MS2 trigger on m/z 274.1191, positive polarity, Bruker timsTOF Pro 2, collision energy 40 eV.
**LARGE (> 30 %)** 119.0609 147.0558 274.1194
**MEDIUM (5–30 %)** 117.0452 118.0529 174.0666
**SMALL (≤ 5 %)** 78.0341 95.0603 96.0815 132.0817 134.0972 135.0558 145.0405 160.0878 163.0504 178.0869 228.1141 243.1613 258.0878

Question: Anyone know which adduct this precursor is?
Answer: [M+H]+
Question: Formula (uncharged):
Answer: C14H15N3O3
Question: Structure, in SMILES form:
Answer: CC1(C(=O)O)CCN(C(=O)c2ccc3nccn3c2)C1
